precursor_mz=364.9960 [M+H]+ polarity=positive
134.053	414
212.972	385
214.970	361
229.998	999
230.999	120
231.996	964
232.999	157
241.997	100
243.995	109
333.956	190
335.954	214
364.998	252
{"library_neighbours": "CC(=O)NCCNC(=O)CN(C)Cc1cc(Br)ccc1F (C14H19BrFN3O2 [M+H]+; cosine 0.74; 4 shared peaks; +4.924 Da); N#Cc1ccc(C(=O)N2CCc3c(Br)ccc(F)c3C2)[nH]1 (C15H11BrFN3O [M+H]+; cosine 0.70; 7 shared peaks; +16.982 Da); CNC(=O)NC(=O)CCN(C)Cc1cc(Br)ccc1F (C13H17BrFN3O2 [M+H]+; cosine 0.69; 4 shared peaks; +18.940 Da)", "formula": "C12H14BrFN2O3S", "fragments": "333.956 C11H10BrFNO3S+, 241.997 C10H10BrFN+, 229.998 C9H10BrFN+, 212.972 C9H7BrF+, 134.053 C9H7F+", "smiles": "CNS(=O)(=O)CC(=O)NC1CC1c1ccc(Br)c(F)c1", "instrument": "Bruker timsTOF Pro 2", "collision_energy": "20 eV", "ccs": "172.2"}
